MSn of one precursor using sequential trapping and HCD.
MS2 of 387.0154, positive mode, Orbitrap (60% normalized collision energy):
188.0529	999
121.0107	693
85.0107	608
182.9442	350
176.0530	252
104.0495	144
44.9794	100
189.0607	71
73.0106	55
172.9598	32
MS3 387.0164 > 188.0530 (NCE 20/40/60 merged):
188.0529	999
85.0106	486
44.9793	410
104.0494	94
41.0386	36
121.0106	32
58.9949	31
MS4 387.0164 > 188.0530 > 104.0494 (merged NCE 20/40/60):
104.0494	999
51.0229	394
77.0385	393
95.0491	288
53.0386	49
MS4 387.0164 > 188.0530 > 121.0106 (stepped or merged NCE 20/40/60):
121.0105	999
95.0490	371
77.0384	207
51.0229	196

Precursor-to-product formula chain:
C18H16BrN2OS+ -(C7H6BrNO)-> C11H10NS+ -(C4H4S)-> C7H6N+
1. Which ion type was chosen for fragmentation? [M+H]+
2. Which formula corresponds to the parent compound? C18H15BrN2OS
3. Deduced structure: Cc1nc(-c2ccccc2)sc1CNC(=O)c1cccc(Br)c1
